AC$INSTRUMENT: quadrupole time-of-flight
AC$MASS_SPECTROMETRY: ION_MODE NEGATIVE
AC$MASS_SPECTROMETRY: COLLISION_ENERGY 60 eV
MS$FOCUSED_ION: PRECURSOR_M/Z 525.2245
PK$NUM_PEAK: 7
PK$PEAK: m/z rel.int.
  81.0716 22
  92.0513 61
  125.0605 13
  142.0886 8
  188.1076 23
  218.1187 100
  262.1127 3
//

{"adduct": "[2M-H]-", "formula": "C14H17NO4", "fragments": "218.1187 C13H16NO2-; 188.1076 C12H14NO-; 125.0605 C7H9O2-; 92.0513 C6H6N-; 81.0716 C6H9-", "name": "3-[3-(oxolan-3-yl)propanamido]benzoic acid", "smiles": "O=C(CCC1CCOC1)Nc1cccc(C(=O)O)c1"}
